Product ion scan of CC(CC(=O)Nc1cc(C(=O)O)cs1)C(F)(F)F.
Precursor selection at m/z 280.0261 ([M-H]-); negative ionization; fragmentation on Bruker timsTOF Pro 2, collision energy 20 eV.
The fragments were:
Product m/z;Abundance;Annotation
236.0362;100;C9H9F3NOS-
196.0242;15;C9H7FNOS-
202.0490;10;
280.0268;10;C10H9F3NO3S-
98.0076;9;C4H4NS-
216.0299;6;C9H8F2NOS-
176.0178;4;C9H6NOS-
Ion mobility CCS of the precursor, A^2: 154.7
